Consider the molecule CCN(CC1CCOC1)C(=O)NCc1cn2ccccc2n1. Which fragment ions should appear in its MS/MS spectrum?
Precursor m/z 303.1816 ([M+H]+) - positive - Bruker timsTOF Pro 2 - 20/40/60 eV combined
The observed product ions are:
mz 78.0343 intens 23 "C5H4N+" / mz 83.0495 intens 40 "C5H7O+" / mz 105.0451 intens 137 / mz 130.1233 intens 63 "C7H16NO+" / mz 131.0610 intens 761 "C8H7N2+" / mz 174.0671 intens 999 "C9H8N3O+" / mz 303.1827 intens 97 "C16H23N4O2+"
CCS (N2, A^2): 170.3
